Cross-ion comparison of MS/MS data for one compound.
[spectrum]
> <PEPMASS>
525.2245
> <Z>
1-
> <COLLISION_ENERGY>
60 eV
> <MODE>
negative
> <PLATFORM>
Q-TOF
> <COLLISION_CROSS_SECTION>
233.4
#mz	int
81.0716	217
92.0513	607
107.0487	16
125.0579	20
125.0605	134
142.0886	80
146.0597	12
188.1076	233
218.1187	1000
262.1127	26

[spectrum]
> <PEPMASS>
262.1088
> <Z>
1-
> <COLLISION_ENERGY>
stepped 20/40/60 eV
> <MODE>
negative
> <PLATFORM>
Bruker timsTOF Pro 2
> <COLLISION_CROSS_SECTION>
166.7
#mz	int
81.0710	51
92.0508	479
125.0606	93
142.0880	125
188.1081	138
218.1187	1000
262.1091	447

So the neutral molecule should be 263.1159 from 525.2245 as [2M-H]-; 263.1161 from 262.1088 as [M-H]-.
Molecular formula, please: C14H17NO4. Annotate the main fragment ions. from the [2M-H]- precursor, 218.1187 C13H16NO2-; 188.1076 C12H14NO-; 125.0605 C7H9O2-; 92.0513 C6H6N-; 81.0716 C6H9-. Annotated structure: O=C(O)c1cccc(NC(=O)CCC2CCOC2)c1.
